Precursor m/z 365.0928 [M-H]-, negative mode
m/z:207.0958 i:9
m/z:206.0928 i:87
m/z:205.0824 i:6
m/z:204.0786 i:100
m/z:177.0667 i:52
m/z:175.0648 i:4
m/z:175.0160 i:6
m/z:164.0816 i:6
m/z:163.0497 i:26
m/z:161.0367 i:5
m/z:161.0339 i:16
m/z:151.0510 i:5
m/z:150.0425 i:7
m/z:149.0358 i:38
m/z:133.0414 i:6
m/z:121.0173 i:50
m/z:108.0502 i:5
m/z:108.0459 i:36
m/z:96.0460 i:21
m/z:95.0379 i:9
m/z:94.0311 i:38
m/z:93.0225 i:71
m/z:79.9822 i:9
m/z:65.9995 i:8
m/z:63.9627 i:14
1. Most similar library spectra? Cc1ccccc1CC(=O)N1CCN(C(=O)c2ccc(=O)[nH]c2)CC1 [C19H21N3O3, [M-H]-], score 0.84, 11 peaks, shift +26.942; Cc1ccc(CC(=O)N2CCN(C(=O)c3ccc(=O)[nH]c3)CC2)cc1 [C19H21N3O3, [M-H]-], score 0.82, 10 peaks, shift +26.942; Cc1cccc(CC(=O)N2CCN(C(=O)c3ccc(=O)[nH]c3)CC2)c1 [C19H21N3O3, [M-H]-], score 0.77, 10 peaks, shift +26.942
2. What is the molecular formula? C15H18N4O5S
3. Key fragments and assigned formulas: 206.0928 C10H12N3O2-; 204.0786 C10H10N3O2-; 177.0667 C9H9N2O2-; 149.0358 C7H5N2O2-; 94.0311 C5H4NO-
4. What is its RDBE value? 9
5. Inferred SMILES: Cc1noc(C)c1S(=O)(=O)N1CCN(C(=O)c2ccc(O)nc2)CC1
6. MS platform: Bruker timsTOF Pro 2
7. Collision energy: 60 eV
8. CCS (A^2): 189.1
